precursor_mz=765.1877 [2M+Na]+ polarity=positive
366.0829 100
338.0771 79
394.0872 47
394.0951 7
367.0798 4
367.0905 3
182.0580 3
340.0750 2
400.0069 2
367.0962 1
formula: C18H12F3N5O
smiles: FC(F)(F)c1cccc(-c2nnn(Cc3ncc(-c4ccccc4)o3)n2)c1
name: 2-[(5-phenyl-1,3-oxazol-2-yl)methyl]-5-[3-(trifluoromethyl)phenyl]-2H-1,2,3,4-tetrazole
instrument: Bruker timsTOF Pro 2
collision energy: 40 eV
ccs: 264.9
